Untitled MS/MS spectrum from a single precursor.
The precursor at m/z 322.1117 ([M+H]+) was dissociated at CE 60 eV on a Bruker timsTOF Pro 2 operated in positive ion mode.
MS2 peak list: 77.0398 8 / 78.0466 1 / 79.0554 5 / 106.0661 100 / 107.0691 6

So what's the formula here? C16H19NO4S
Annotation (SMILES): COc1ccccc1S(=O)(=O)N(CC(C)O)c1ccccc1
What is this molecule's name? N-(2-hydroxypropyl)-2-methoxy-N-phenylbenzene-1-sulfonamide
